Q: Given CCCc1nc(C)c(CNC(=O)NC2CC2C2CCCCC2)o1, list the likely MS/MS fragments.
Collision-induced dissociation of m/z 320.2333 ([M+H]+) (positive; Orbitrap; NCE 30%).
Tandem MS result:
68.049:8 / 85.076:100 / 86.060:10 / 111.055:27 / 126.091:7 / 138.091:9 / 140.143:3 / 155.118:29 / 181.097:27 / 194.073:5 / 250.191:4 / 320.234:24
